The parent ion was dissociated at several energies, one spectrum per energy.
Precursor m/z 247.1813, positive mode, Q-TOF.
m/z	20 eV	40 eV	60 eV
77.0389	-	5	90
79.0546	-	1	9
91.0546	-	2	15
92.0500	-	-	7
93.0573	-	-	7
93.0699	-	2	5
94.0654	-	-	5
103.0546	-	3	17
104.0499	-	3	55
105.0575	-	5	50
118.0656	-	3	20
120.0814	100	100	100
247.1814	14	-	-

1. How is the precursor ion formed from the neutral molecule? [M+H]+
2. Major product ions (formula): 120.0814 C8H10N+, 118.0656 C8H8N+, 105.0575 C7H7N+, 104.0499 C7H6N+, 103.0546 C8H7+, 91.0546 C7H7+, 77.0389 C6H5+
3. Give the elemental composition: C15H22N2O
4. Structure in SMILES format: CN(CC(=O)NC1CCCCC1)c1ccccc1
5. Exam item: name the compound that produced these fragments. N-cyclohexyl-2-[methyl(phenyl)amino]acetamide
